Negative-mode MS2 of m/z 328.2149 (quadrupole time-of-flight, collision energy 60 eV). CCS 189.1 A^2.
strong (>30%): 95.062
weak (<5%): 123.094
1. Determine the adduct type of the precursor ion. [M-H]-
2. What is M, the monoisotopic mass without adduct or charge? 329.2216
3. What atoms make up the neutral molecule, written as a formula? C18H27N5O
4. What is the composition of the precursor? C18H26N5O-
5. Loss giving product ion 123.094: C11H15N3O
6. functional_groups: amide, pyrrolidine, pyrazole
7. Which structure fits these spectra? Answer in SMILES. Cc1cc(C)n(CC2CCCN2C(=O)c2cc(CC(C)C)n[nH]2)n1
